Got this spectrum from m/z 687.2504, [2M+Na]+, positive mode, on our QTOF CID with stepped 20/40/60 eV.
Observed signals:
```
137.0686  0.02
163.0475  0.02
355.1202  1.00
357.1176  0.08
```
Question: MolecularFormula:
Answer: C16H20N4O2S
Question: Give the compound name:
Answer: 2-[(3-cyano-4,5,6-trimethylpyridin-2-yl)sulfanyl]-N-(1-methyl-2-oxopyrrolidin-3-yl)acetamide
Question: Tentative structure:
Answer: C1(=O)C(NC(=O)CSc2nc(C)c(C)c(C)c2C#N)CCN1C
